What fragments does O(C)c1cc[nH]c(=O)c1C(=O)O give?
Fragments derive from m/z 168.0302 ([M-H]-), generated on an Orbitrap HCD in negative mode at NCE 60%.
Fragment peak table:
41.0028/4; 44.9978/2 (CHO2-); 64.0188/18 (C4H2N-); 65.9980/2; 81.0215/100 (C4H3NO-); 82.0055/15; 108.0086/2 (C5H2NO2-); 109.0164/43 (C5H3NO2-)
